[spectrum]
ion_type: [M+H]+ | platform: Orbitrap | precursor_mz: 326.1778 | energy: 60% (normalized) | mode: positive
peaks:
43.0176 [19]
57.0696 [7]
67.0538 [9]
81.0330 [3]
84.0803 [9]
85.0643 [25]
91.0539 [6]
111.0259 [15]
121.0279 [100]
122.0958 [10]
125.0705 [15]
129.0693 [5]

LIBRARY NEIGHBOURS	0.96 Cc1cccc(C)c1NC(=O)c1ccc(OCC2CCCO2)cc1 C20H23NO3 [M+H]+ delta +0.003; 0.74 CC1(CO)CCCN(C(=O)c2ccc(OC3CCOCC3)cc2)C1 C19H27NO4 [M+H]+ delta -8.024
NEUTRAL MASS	325.1712
FORMULA	C17H27NO3S
PRECURSOR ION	C17H28NO3S+
SMILES	c1(OCCCC)ccc(S(=O)(=O)N2CCCC2)cc1C(C)C
